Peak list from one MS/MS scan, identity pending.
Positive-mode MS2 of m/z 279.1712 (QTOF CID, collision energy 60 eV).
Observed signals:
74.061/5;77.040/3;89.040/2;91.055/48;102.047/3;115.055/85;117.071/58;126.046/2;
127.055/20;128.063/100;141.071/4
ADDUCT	[M+H]+
FORMULA	C15H22N2O3
NAME	3-(2-hydroxyethyl)-3-methyl-1-(2-phenyloxan-4-yl)urea
SMILES	CN(CCO)C(=O)NC1CCOC(c2ccccc2)C1
